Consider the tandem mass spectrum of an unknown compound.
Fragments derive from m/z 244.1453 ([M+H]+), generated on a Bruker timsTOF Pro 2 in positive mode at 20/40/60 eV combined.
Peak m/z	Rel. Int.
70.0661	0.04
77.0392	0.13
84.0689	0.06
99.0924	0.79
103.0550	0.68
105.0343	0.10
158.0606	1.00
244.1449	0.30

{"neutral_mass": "243.1372", "precursor_ion": "C14H18N3O+", "fragments": "158.0606 C10H8NO+; 99.0924 C5H11N2+; 84.0689 C4H8N2+; 77.0392 C6H5+; 70.0661 C4H8N+", "formula": "C14H17N3O", "smiles": "c1ccc(-c2cnc(CN3CCNCC3)o2)cc1", "name": "1-[(5-phenyl-1,3-oxazol-2-yl)methyl]piperazine"}
